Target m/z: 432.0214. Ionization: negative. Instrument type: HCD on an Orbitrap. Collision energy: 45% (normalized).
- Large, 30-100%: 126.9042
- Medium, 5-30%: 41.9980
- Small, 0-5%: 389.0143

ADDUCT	[M-H]-
FORMULA	C18H16IN3O2
FRAGMENTS	41.9980 CNO-
DIAGNOSTIC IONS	41.9980 = cyanate
SMILES	COc1cccc(Nc2c(C(N)=O)cnc3c(C)cc(I)cc23)c1
